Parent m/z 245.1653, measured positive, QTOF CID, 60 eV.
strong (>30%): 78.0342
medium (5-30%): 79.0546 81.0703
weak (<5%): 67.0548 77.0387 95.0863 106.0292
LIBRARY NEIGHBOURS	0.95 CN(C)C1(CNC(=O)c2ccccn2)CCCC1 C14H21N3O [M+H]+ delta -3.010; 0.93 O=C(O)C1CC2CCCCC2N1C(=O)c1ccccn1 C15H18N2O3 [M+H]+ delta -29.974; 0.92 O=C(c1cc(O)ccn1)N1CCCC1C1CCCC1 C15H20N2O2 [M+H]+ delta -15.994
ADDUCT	[M+H]+
FORMULA	C15H20N2O
PRECURSOR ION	C15H21N2O+
FRAGMENTS	81.0703 C6H9+, 79.0546 C6H7+, 78.0342 C5H4N+, 77.0387 C6H5+, 67.0548 C5H7+
SMILES	O=C(c1ccccn1)N1CCCC2CCCCC21
